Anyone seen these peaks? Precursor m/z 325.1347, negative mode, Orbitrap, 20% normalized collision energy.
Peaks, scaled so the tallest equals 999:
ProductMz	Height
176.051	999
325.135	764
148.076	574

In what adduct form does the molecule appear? [M-H]-
What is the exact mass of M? 326.1431
Based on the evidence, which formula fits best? C19H19FN2O2
Formula, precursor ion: C19H18FN2O2-
List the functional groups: amide, lactam, benzene ring, aryl fluoride
Inferred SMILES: O=C(CCc1ccccc1)NC1CC(=O)N(c2ccc(F)cc2)C1
